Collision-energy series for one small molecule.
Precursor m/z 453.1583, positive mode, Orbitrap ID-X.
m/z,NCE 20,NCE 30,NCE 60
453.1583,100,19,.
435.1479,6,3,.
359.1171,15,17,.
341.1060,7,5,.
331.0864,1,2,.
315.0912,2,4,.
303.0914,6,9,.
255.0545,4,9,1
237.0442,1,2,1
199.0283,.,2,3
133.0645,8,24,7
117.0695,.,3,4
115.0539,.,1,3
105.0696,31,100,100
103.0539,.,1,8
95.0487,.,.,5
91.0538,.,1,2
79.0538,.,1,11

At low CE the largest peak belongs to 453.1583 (C23H25N4O4S+); by high CE, 105.0696 (C8H9+) is largest.
Adduct: [M+H]+
Fragments: 359.1171 C17H19N4O3S+; 133.0645 C9H9O+; 105.0696 C8H9+; 79.0538 C6H7+
Formula: C23H24N4O4S
Smiles: Cn1c(=O)[nH]c(=O)c2c1nc(SCCc1ccccc1)n2CC(O)COc1ccccc1
